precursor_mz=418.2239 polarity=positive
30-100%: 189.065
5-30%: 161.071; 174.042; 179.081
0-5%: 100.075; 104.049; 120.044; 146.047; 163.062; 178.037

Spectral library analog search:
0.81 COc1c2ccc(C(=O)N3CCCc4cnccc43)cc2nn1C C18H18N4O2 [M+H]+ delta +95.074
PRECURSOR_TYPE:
[M+H]+
Which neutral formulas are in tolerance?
C24H27N5O2 (+0.4 ppm), C24H35NOS2 (+1.5 ppm), C13H30ClF2N9O2 (-3.1 ppm), C14H33FN5O6P (+3.3 ppm), C18H38Cl2FN3S (+4.5 ppm); 43 CHNOPSFCl formulas within 5 ppm
What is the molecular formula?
C24H27N5O2
Mass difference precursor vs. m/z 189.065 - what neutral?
C14H19N3
Q: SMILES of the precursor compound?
COc1c2ccc(C(=O)N3CC(n4c(C(C)(C)C)nc5ccccc54)C3)cc2nn1C
MS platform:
Orbitrap ID-X
Energy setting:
60% (normalized)
